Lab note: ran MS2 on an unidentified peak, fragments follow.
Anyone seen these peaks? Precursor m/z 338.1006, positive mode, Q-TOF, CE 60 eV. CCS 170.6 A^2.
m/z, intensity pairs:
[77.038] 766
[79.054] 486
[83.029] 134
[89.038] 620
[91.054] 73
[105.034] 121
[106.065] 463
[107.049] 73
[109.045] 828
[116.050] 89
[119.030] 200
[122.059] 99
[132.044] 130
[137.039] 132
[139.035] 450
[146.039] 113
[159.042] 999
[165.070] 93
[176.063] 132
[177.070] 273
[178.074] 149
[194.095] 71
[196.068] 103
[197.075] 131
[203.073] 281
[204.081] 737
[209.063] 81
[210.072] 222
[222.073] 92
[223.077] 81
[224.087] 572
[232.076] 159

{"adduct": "[M+H]+", "formula": "C17H14F3NO3", "smiles": "O=C(O)Cc1cccc(NC(=O)Cc2ccccc2C(F)(F)F)c1"}
